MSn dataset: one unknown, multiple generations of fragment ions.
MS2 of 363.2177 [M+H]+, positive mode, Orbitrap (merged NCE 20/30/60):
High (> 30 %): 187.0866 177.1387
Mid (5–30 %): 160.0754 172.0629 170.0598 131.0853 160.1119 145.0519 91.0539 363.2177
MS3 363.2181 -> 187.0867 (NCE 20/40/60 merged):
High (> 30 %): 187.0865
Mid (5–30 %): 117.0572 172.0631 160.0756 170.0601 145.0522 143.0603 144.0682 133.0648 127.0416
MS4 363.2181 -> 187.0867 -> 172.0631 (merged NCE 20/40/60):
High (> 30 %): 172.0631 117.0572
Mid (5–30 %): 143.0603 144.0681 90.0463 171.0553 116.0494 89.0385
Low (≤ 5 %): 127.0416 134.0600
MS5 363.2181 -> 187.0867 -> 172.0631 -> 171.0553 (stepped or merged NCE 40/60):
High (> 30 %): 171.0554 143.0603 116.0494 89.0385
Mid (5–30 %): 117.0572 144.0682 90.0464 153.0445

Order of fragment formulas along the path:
C22H27N4O+ -(C11H16N2)-> C11H11N2O+ -(CH3)-> C10H8N2O+ -(H)-> C10H7N2O+
{"formula": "C22H26N4O", "smiles": "COc1ccc(-c2[nH]ncc2CN2CC(CN)C(c3ccccc3)C2)cc1"}
